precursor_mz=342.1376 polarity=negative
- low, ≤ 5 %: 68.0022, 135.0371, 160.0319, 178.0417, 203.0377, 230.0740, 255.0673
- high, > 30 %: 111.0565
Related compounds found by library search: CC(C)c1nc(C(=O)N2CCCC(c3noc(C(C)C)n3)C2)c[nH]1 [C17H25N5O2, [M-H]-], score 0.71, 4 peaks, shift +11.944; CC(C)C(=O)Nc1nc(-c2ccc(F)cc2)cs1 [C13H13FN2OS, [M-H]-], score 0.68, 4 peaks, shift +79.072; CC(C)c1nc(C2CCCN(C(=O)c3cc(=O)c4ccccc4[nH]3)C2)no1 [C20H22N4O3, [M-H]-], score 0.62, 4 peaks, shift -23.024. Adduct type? [M-H]-. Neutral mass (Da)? 343.1445. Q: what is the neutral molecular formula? C17H18FN5O2. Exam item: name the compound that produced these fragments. 6-fluoro-4-{2-[5-(propan-2-yl)-1,2,4-oxadiazol-3-yl]pyrrolidine-1-carbonyl}-1H-1,3-benzodiazole. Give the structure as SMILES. CC(C)c1nc(C2CCCN2C(=O)c2cc(F)cc3[nH]cnc23)no1. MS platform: Bruker timsTOF Pro 2. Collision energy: 40 eV. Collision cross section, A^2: 180.7.
